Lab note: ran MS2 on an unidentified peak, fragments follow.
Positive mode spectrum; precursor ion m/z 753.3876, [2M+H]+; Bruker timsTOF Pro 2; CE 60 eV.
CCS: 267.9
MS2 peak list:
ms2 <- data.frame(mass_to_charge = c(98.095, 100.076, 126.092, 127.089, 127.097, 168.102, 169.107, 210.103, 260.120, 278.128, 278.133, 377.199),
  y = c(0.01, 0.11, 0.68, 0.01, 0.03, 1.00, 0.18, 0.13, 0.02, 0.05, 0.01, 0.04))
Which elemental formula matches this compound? C22H24N4O2. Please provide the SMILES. CC(CC(=O)Nc1ccccc1-c1nc2ccccc2[nH]1)N1CCCCC1=O.
